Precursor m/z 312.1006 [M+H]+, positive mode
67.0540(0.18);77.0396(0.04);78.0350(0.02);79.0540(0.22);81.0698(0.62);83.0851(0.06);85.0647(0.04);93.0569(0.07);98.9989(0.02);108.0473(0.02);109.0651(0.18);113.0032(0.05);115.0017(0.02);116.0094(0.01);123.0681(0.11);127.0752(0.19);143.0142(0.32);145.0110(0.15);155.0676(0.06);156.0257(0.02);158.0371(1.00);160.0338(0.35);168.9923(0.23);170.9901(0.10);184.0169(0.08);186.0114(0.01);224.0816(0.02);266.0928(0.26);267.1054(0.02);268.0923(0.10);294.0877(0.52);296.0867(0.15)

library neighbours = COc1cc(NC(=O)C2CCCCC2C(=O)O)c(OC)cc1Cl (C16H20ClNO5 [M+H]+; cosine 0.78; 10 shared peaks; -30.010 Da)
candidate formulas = C15H18ClNO4 (+2.9 ppm), C12H20F2NO2PS (+4.1 ppm), C17H9N7 (+4.4 ppm), C8H12F3N7O3 (-6.6 ppm); 49 CHNOPSFCl formulas within 10 ppm
formula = C15H18ClNO4
rdbe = 7
smiles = COc1ccc(Cl)cc1NC(=O)CC1(C(=O)O)CCCC1
instrument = Bruker timsTOF Pro 2
collision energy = stepped 20/40/60 eV
ccs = 171.8
